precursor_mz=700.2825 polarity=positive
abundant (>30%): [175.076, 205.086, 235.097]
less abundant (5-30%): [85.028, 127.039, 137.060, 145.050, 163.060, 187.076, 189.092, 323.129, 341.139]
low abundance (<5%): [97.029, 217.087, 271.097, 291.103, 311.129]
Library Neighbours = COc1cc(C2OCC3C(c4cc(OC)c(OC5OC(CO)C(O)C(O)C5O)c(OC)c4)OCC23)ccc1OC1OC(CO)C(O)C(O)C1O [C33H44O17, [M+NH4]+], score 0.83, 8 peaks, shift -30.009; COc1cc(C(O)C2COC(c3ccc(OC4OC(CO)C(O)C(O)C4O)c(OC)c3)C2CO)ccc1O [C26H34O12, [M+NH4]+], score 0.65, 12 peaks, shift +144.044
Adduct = [M+NH4]+
Formula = C32H42O16
Fragments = 235.097 C13H15O4+; 205.086 C12H13O3+; 175.076 C11H11O2+
Class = Lignans, neolignans and related compounds / Lignan glycosides
Name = Pinoresinol diglucoside
Smiles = COc1cc(C2OCC3C(c4ccc(OC5OC(CO)C(O)C(O)C5O)c(OC)c4)OCC23)ccc1OC1OC(CO)C(O)C(O)C1O
Instrument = Orbitrap ID-X
Collision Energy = NCE 20
